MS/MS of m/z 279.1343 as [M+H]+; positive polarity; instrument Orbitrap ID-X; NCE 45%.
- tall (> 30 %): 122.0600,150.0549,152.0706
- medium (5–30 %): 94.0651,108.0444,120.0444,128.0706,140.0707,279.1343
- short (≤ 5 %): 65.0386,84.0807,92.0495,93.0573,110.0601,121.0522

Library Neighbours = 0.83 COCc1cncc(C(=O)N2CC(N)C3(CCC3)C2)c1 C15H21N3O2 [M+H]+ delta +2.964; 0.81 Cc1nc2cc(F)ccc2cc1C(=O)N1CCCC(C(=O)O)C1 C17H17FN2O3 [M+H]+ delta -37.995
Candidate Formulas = C14H24ClFS (-0.4 ppm), C14H18N2O4 (+1.3 ppm), C12H20F2N2OS (+2.1 ppm), C11H19FN2O5 (-2.8 ppm), C17H17F3 (-4.4 ppm); 9 CHNOPSFCl formulas within 5 ppm
Formula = C14H18N2O4
Precursor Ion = C14H19N2O4+
Diagnostic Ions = 84.0807 = tetrahydropyridinium (piperidine type)
Smiles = COCc1cncc(C(=O)N2CCCC(C(=O)O)C2)c1
